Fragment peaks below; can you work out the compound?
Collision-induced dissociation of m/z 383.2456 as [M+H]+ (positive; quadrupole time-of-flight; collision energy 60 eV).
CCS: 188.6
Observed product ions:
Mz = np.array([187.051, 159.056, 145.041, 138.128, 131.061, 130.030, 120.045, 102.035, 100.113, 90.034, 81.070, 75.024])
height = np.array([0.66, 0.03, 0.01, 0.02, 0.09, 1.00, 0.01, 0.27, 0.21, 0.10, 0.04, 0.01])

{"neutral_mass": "382.2369", "precursor_ion": "C22H31N4O2+", "fragments": "187.051 C10H7N2O2+, 130.030 C8H4NO+, 102.035 C7H4N+, 100.113 C6H14N+, 90.034 C6H4N+", "formula": "C22H30N4O2", "rdbe": "10", "groups": "amide; tertiary amine; benzene ring; piperidine", "smiles": "Cc1noc(-c2ccccc2C(=O)NC2CCC(N3CCC(C)CC3)CC2)n1"}
